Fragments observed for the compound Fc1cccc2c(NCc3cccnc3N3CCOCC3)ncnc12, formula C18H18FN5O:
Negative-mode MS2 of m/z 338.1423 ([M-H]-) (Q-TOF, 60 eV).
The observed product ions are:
big peaks [>30%] | 94.031,162.044
mid-size peaks [5-30%] | 93.047,103.031,107.060 [C6H7N2-],114.021,142.039 [C8H4N3-],142.044,160.033,162.052,162.054
CCS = 181.8
